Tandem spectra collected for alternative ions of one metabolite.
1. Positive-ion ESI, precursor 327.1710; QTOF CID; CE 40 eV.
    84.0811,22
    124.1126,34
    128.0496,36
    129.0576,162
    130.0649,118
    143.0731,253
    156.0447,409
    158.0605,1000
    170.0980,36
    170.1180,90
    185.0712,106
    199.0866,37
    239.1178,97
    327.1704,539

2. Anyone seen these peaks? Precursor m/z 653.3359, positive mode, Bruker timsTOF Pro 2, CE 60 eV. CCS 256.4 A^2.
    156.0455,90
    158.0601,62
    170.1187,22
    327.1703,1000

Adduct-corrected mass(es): 326.1637 from 327.1710 as [M+H]+; 326.1643 from 653.3359 as [2M+H]+.
1. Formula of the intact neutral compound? C19H22N2O3
2. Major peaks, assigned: from the [2M+H]+ precursor, 327.1703 C19H23N2O3+, 158.0601 C10H8NO+, 156.0455 C10H6NO+
3. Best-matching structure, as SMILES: CC(C)(C(=O)O)C1CCCN(C(=O)c2cccc3cnccc23)C1
4. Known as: 2-[1-(isoquinoline-5-carbonyl)piperidin-3-yl]-2-methylpropanoic acid
